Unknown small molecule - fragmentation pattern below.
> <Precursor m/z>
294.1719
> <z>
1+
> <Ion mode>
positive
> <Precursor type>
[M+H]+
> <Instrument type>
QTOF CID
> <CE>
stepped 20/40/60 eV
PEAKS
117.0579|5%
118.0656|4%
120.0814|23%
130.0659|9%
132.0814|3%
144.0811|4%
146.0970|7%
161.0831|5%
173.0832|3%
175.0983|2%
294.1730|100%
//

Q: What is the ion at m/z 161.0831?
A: C8H9N4+
Q: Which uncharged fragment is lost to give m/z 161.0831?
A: C9H11N
Q: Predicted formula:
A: C17H19N5
Q: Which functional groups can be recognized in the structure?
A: aniline nitrogen, nitrile, pyridine, piperidine, pyrimidine
Q: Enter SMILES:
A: CCc1nc(C#N)cc(N2CCCC(c3ccncc3)C2)n1
